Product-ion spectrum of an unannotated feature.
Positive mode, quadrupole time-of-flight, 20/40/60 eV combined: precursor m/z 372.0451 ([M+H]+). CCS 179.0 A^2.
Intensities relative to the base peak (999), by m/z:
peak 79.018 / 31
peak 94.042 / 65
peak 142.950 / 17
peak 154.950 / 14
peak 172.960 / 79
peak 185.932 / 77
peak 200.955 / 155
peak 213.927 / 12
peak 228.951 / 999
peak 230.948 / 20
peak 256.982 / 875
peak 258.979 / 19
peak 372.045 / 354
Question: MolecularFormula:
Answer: C15H18BrNO5
Question: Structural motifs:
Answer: carboxylic acid; amide; methoxy; benzene ring; pyrrolidine; aryl bromide
Question: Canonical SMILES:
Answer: C(=O)(O)C1CCN(C(=O)c2cc(Br)c(OCC)c(OC)c2)C1
